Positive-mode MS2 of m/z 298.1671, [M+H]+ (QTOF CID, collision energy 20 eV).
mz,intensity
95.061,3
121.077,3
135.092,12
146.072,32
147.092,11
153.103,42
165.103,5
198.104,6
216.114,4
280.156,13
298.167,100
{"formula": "C16H19N5O", "neutral_losses": "H2O (water) to 280.156", "groups": "alcohol; nitrile; pyridine; pyrrolidine; pyrazole", "name": "6-[(3S,4R)-3-(hydroxymethyl)-4-(1-methyl-1H-pyrazol-4-yl)pyrrolidin-1-yl]-3-methylpyridine-2-carbonitrile", "smiles": "Cc1ccc(N2CC(CO)C(c3cnn(C)c3)C2)nc1C#N"}
